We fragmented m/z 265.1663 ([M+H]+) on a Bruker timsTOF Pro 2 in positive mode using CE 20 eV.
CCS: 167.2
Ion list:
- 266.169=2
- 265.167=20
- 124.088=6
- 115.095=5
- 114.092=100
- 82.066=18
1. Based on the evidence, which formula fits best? C13H20N4O2
2. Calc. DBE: 6
3. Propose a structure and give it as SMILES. CCc1ncc(NC(=O)C2CC(OC)CN2C)cn1
